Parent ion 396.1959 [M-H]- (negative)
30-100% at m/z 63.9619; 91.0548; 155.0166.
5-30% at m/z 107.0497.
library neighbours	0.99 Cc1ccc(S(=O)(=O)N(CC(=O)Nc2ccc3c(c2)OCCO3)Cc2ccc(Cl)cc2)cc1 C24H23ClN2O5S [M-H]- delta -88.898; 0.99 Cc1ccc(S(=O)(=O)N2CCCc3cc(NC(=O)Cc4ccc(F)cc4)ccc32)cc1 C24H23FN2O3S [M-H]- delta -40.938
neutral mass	397.2035
candidate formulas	C19H31N3O4S (-0.9 ppm), C20H24FN7O (+1.4 ppm), C16H29F2N3O6 (+1.8 ppm), C18H29FN5O2P (-2.8 ppm), C14H26F3N7O3 (-4.4 ppm); 35 CHNOPSFCl formulas within 5 ppm
formula	C19H31N3O4S
fragments	155.0166 C7H7O2S-, 107.0497 C7H7O-, 91.0548 C7H7-, 63.9619 O2S-
smiles	O=S(=O)(NC(C(=O)NCC1(C)CCN(C)CC1)C(C)O)c1ccc(C)cc1
instrument	Orbitrap ID-X
collision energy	NCE 60%
